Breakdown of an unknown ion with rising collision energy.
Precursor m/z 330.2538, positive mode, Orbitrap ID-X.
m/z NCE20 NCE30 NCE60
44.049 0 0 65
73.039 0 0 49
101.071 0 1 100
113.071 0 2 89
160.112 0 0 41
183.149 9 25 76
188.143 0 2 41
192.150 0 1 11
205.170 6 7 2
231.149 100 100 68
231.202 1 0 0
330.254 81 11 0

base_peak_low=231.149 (C14H19N2O+); base_peak_high=101.071 (C4H9N2O+)
1. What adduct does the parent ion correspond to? [M+H]+
2. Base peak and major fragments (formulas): 231.149 C14H19N2O+, 192.150 C11H18N3+, 188.143 C13H18N+, 183.149 C10H19N2O+, 160.112 C11H14N+, 113.071 C5H9N2O+, 101.071 C4H9N2O+, 73.039 C2H5N2O+
3. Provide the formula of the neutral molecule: C20H31N3O
4. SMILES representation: O=C(NCCCN1CCC(c2ccccc2)C1)NC1CCCCC1
